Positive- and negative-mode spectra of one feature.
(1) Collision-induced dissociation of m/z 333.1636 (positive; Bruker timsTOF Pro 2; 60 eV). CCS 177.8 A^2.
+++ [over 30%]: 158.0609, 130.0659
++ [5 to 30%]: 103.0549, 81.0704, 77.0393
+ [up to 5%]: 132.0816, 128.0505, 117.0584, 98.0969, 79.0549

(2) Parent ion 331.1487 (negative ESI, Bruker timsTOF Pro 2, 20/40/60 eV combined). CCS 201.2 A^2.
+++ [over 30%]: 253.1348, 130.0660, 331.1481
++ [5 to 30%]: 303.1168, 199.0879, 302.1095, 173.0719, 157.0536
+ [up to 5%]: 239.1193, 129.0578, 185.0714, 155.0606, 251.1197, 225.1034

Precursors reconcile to 332.1563 from 333.1636 as [M+H]+, 332.1560 from 331.1487 as [M-H]-.
Formula: C18H24N2O2S
Fragments: from the [M+H]+ precursor, 158.0609 C10H8NO+; 132.0816 C9H10N+; 130.0659 C9H8N+; 81.0704 C6H9+; 77.0393 C6H5+
Name: N-[3-(ethanesulfinyl)cyclohexyl]-2-methyl-1H-indole-3-carboxamide
Smiles: CCS(=O)C1CCCC(NC(=O)c2c(C)[nH]c3ccccc23)C1
